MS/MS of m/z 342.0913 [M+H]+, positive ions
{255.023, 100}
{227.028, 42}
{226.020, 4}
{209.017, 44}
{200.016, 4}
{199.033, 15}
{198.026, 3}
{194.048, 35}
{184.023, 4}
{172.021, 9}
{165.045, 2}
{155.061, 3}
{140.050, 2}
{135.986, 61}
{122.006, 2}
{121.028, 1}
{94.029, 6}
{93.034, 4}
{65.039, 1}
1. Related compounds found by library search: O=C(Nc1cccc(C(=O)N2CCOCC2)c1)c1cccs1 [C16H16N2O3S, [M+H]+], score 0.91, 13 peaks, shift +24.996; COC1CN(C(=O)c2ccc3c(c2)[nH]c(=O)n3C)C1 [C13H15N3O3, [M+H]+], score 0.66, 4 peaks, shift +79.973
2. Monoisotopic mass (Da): 341.0834
3. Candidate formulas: C8H15F4N3O7 (-1.7 ppm), C17H15N3O3S (+1.8 ppm), C9H16F5N3O3S (+2.3 ppm), C9H19N5O5S2 (+3.7 ppm); 83 CHNOPSFCl formulas within 10 ppm
4. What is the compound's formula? C17H15N3O3S
5. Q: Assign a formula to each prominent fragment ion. 255.023 C13H7N2O2S+; 227.028 C12H7N2OS+; 209.017 C12H5N2S+; 199.033 C11H7N2S+; 135.986 C6H2NOS+
6. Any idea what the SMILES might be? N#Cc1ccc(C(=O)Nc2cccc(C(=O)N3CCOCC3)c2)s1
7. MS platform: Bruker timsTOF Pro 2
8. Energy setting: 40 eV
9. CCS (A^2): 188.6
